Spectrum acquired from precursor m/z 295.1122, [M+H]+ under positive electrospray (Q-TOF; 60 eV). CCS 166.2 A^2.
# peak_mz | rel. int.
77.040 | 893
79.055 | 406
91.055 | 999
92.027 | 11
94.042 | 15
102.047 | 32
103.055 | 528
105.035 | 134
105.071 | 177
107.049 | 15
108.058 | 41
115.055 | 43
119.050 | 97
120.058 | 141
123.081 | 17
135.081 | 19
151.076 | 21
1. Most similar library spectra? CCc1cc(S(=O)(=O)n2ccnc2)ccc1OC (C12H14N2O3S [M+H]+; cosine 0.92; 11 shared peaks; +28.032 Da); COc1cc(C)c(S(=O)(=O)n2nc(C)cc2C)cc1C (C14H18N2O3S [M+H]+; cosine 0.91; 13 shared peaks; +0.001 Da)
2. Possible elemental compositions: C13H23ClO3S (-2.4 ppm), C14H18N2O3S (+3.8 ppm), C17H14F4 (+6.0 ppm), C11H14N6O4 (-9.3 ppm), C19H18OS (-9.9 ppm); 39 CHNOPSFCl formulas within 10 ppm
3. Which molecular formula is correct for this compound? C14H18N2O3S
4. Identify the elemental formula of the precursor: C14H19N2O3S+
5. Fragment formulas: 120.058 C8H8O+; 119.050 C8H7O+; 105.071 C8H9+; 105.035 C7H5O+; 103.055 C8H7+; 91.055 C7H7+; 79.055 C6H7+; 77.040 C6H5+
6. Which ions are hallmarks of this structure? 91.055 = benzyl/tropylium, 77.040 = phenyl
7. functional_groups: methoxy, benzene ring, pyrazole
8. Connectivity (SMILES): CCc1cc(S(=O)(=O)n2nc(C)cc2C)ccc1OC
